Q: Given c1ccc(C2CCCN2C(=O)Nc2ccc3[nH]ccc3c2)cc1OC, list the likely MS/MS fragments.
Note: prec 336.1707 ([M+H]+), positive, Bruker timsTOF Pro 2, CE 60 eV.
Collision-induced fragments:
30-100%: m/z 91.0546 [C7H7+] / 116.0498 [C8H6N+] / 121.0653 [C8H9O+] / 128.0625 [C10H8+] / 129.0702 [C10H9+] / 131.0496 [C9H7O+] / 133.0739 / 146.0729 [C8H8N3+]
CCS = 183.0
